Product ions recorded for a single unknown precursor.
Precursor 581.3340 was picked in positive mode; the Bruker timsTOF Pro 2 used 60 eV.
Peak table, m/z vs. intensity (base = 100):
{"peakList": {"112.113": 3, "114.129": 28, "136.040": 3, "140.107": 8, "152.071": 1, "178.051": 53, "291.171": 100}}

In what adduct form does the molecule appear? [2M+H]+. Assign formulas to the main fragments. 291.171 C16H23N2O3+; 178.051 C9H8NO3+; 140.107 C8H14NO+; 136.040 C7H6NO2+; 114.129 C7H16N+. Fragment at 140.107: C8H14NO+. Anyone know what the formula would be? C16H22N2O3. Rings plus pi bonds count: 7. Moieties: amide; phenol; benzene ring; long alkyl chain. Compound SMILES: CC(=O)Nc1ccc(O)c(C(=O)N2CCCCCCC2)c1.
